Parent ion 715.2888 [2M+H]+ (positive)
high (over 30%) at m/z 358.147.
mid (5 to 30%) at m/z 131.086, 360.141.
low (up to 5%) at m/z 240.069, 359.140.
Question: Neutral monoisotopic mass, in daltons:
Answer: 357.1399
Question: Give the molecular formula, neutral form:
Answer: C20H23NO3S
Question: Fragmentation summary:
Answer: 358.147 C20H24NO3S+; 131.086 C10H11+
Question: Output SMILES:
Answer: CCS(=O)(=O)c1cccc(CC(=O)NCc2ccc(C3CC3)cc2)c1
Question: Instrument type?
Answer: Bruker timsTOF Pro 2
Question: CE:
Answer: 20 eV
Question: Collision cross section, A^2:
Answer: 268.8
